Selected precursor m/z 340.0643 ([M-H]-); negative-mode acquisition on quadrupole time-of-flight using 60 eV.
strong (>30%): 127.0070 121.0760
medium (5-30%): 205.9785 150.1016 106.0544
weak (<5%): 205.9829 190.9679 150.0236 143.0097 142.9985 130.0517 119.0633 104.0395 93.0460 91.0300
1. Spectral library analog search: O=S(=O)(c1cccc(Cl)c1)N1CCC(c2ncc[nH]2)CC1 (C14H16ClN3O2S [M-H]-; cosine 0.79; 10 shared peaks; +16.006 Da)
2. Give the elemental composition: C13H16ClN5O2S
3. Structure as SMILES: Nc1ncc(Cl)cc1S(=O)(=O)N1CCC(c2ncc[nH]2)CC1
